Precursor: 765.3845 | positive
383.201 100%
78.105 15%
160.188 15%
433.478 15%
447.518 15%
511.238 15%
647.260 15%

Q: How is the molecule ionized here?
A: [2M+H]+
Q: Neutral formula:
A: C22H26N2O4
Q: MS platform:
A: Bruker timsTOF Pro 2
Q: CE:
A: 20 eV
Q: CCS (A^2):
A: 261.2
